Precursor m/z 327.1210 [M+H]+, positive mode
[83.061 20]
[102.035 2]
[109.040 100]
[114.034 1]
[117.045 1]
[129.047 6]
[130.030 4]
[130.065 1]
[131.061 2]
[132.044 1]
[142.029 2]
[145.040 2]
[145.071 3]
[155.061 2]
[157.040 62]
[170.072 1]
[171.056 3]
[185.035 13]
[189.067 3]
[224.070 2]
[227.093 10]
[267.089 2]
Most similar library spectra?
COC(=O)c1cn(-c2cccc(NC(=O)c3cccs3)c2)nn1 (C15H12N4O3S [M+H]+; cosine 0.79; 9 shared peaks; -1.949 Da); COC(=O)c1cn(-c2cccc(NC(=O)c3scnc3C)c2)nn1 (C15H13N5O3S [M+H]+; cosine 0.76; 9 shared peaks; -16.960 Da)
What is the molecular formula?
C15H14N6O3
Key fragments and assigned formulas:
185.035 C10H5N2O2+; 157.040 C9H5N2O+; 109.040 C5H5N2O+; 83.061 C4H7N2+
What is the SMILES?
COC(=O)c1cn(-c2cccc(NC(=O)c3ccnn3C)c2)nn1
Instrument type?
Bruker timsTOF Pro 2
CE:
40 eV
Collision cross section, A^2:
183.8
